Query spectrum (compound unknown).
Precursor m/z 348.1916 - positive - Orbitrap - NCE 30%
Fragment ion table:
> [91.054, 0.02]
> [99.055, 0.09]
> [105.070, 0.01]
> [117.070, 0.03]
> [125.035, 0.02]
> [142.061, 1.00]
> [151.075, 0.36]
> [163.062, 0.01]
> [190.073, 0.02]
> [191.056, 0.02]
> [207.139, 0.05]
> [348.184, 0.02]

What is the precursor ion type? [M+H]+. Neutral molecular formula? C18H25N3O4. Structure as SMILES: CCCCOc1ccc(C(C)NC(=O)c2cc(=O)[nH]n2C)cc1OC.
